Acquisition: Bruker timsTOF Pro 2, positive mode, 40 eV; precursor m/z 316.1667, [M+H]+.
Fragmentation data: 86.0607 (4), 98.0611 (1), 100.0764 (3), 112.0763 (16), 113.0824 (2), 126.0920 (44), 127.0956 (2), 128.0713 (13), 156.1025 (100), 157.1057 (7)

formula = C17H21N3O3
name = rac-5-{[(4aR,8aR)-octahydropyrano[3,4-b][1,4]oxazin-1-yl]methyl}-3-(4-methylphenyl)-1,2,4-oxadiazole
smiles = Cc1ccc(-c2noc(CN3CCOC4COCCC43)n2)cc1
